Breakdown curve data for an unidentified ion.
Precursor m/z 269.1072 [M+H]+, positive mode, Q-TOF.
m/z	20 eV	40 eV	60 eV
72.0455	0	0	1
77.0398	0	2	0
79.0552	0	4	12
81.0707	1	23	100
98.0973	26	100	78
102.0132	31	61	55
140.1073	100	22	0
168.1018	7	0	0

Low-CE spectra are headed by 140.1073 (C8H14NO+); high-CE spectra are headed by 81.0707 (C6H9+).
{"formula": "C11H16N4O2S", "smiles": "CC(=O)NC(C(=O)Nc1nncs1)C1CCCC1"}
